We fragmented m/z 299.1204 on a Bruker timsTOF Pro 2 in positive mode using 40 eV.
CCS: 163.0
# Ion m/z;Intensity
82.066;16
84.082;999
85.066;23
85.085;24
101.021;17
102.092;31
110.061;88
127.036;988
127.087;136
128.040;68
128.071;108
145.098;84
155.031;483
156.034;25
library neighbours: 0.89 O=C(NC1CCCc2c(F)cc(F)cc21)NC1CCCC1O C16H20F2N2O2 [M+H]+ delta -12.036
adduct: [M+H]+
candidate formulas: C14H16F2N2O3 (+0.8 ppm), C9H16F6N2O2 (+5.1 ppm), C9H19FN4O4S (+6.8 ppm), C16H23ClOS (-9.0 ppm); 38 CHNOPSFCl formulas within 10 ppm
formula: C14H16F2N2O3
fragments: 155.031 C8H5F2O+, 127.036 C7H5F2+, 84.082 C5H10N+
smiles: O=C(NC1COc2cc(F)cc(F)c21)N1CCCC(O)C1
